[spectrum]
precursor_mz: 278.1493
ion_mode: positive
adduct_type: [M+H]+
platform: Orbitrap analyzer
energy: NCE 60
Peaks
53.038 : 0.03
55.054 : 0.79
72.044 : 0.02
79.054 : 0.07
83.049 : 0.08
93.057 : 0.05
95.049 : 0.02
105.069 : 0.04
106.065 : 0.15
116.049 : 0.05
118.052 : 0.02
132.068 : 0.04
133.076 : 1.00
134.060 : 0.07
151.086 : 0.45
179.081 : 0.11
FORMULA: C14H19N3O3
NAME: 2-{[(5,6,7,8-tetrahydro-1,7-naphthyridin-2-yl)formamido]methyl}butanoic acid
SMILES: CCC(CNC(=O)c1ccc2c(n1)CNCC2)C(=O)O
